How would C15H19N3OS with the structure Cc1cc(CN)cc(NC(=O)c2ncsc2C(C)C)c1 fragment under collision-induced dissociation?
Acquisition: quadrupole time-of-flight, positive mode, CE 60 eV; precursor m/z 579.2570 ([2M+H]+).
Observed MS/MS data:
152.017/10 (C7H6NOS+)
213.048/4 (C12H9N2S+)
231.060/100 (C12H11N2OS+)
273.107/43 (C15H17N2OS+)
CCS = 240.8
